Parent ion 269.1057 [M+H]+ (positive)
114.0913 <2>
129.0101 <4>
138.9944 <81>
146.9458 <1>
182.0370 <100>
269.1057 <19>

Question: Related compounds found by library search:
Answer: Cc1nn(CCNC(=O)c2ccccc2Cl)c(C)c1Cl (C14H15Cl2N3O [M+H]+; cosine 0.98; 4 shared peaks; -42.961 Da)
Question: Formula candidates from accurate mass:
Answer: C13H17ClN2O2 (+2.1 ppm), C12H17N2O3P (+2.8 ppm), C9H10F2N8 (-4.6 ppm), C11H13FN4O3 (+4.7 ppm); 12 CHNOPSFCl formulas within 5 ppm
Question: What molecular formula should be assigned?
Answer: C13H17ClN2O2
Question: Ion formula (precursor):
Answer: C13H18ClN2O2+
Question: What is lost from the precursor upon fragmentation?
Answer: C4H9NO (morpholine) to 182.0370
Question: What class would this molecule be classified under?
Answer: Benzenoids > Benzene and substituted derivatives > Benzoic acids and derivatives
Question: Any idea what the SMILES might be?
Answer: Clc1ccc(C(=O)NCCN2CCOCC2)cc1
Question: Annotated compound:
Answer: moclobemide
Question: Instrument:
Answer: Orbitrap ID-X
Question: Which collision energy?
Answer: stepped or merged NCE 20/30/60
